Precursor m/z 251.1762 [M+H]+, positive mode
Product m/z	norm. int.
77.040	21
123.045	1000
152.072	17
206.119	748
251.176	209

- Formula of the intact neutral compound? C14H22N2O2
- Product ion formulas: 206.119 C12H16NO2+; 123.045 C7H7O2+
- Structure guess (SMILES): Cc1coc(C(=O)N2CCCC(N(C)C)C2)c1C
- Instrument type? Bruker timsTOF Pro 2
- Collision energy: 20/40/60 eV combined
